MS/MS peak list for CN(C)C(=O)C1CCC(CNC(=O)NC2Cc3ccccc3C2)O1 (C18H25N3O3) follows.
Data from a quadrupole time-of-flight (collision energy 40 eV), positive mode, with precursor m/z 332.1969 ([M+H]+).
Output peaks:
m/z 156.102, Int. 100; m/z 126.055, Int. 57; m/z 98.060, Int. 51; m/z 199.108, Int. 50; m/z 117.070, Int. 40; m/z 72.045, Int. 21; m/z 83.050, Int. 19; m/z 82.029, Int. 13; m/z 138.092, Int. 12; m/z 173.129, Int. 12; m/z 82.066, Int. 11; m/z 100.076, Int. 8; m/z 102.055, Int. 7; m/z 128.107, Int. 7; m/z 134.097, Int. 7; m/z 111.045, Int. 4; m/z 110.097, Int. 4
CCS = 182.9
